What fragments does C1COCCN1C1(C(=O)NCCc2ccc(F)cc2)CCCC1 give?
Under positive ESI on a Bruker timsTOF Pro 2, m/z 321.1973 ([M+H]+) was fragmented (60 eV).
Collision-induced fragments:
154.1230 100
110.0967 8
103.0548 7
126.0919 3
123.0609 3
82.0658 2
77.0392 2
